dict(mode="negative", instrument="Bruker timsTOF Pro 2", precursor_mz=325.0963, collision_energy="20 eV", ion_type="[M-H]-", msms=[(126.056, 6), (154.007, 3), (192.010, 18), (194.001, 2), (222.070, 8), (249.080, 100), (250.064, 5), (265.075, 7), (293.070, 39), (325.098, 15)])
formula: C15H19ClN2O4
name: methyl 2-{2-[(3-chlorophenyl)formamido]acetamido}-2-methylbutanoate
smiles: CCC(C)(NC(=O)CNC(=O)c1cccc(Cl)c1)C(=O)OC
